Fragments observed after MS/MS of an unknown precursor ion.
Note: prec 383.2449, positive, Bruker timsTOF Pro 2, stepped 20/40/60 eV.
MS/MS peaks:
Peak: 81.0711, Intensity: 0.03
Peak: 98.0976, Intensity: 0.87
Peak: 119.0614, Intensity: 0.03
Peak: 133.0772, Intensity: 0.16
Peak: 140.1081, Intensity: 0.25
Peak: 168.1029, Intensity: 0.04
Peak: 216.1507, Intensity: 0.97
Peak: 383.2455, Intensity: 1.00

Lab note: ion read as [M+H]+, so M = 383.2449 - 1.0073 = 382.2376 Da.
43 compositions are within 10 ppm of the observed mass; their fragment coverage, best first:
C15H30N10S +0.2 ppm, 100%
C22H30N4O2 +2.0 ppm, 100%
C17H31ClN8 +4.2 ppm, 100%
C20H29F3N4 +8.4 ppm, 100%
No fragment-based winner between C22H30N4O2 and C15H30N10S; C22H30N4O2 is assigned (+2.0 ppm, RDBE 10).
Taking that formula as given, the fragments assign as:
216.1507 C13H18N3+, loss of C9H13NO2
168.1029 C9H14NO2+, loss of C13H17N3
140.1081 C8H14NO+, loss of C14H17N3O
133.0772 C8H9N2+, loss of C14H22N2O2
119.0614 C7H7N2+, loss of C15H24N2O2
98.0976 C6H12N+, loss of C16H19N3O2
Product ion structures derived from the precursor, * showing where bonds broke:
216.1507 *N1CCCC(Cn2cnc3ccccc32)C1
168.1029 *C(=O)C1(NC(C)=O)CCCCC1
140.1081 *C1(NC(C)=O)CCCCC1
133.0772 *Cn1cnc2ccccc21
Structure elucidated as C(C1CCCN(C(=O)C2(NC(C)=O)CCCCC2)C1)n1cnc2ccccc21; its formula is C22H30N4O2.
